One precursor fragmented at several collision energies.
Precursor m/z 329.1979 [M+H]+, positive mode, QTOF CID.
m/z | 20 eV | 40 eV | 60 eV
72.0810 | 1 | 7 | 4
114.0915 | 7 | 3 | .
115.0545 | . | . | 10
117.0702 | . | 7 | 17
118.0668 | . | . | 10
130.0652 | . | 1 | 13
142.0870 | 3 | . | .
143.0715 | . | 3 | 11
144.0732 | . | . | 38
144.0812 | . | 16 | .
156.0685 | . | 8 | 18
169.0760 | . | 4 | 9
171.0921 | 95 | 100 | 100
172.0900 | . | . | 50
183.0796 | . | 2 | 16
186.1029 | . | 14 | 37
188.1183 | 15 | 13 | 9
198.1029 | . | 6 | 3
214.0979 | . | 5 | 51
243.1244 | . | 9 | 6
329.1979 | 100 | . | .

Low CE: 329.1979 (C18H25N4O2+) most intense. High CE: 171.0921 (C11H11N2+) most intense.
{"fragments": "214.0979 C12H12N3O+, 188.1183 C11H14N3+, 186.1029 C11H12N3+, 183.0796 C13H11O+, 171.0921 C11H11N2+, 156.0685 C10H8N2+, 130.0652 C9H8N+", "formula": "C18H24N4O2", "name": "2-acetamido-N-[(1S)-1-[4-(1H-imidazol-1-yl)phenyl]ethyl]-3-methylbutanamide", "smiles": "CC(=O)NC(C(=O)NC(C)c1ccc(-n2ccnc2)cc1)C(C)C"}
